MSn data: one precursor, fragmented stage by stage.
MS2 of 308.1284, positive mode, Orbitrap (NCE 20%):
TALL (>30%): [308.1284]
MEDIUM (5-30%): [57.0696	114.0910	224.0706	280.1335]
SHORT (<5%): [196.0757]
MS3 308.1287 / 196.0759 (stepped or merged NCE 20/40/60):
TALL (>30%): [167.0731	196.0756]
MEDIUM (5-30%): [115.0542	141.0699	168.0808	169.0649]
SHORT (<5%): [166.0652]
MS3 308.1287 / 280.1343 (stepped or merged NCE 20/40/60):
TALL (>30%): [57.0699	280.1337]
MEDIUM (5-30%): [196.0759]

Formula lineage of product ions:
C19H18NO3+, minus C6H8O2 gives C13H10NO+
C19H18NO3+, minus CO gives C18H18NO2+
How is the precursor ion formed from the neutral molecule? [M+H]+. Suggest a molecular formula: C19H17NO3. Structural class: Benzenoids > Phenanthrenes and derivatives > Phenanthraquinones. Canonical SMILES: CC(C)(C)C(=O)Nc1ccc2c(c1)C(=O)C(=O)c1ccccc1-2.
